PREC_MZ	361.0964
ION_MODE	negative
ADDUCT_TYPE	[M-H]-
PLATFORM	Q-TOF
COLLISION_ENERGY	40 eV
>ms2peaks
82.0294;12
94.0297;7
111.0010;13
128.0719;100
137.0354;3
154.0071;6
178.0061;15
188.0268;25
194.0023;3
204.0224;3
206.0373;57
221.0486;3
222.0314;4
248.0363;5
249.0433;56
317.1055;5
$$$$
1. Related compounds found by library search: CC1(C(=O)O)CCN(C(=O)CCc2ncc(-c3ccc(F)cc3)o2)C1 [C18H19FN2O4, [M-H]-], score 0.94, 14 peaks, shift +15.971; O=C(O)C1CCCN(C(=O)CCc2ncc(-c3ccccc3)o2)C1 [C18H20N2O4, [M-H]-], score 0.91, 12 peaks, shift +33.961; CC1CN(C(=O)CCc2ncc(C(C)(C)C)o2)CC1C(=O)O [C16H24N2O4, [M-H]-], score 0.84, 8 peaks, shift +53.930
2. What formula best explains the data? C18H19ClN2O4
3. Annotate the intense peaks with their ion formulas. 249.0433 C12H10ClN2O2-; 206.0373 C11H9ClNO-; 188.0268 C11H7ClN-; 178.0061 C9H5ClNO-; 128.0719 C6H10NO2-; 111.0010 C6H4Cl-; 94.0297 C5H4NO-; 82.0294 C4H4NO-
4. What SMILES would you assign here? CC1(C(=O)O)CCN(C(=O)CCc2ncc(-c3ccc(Cl)cc3)o2)C1
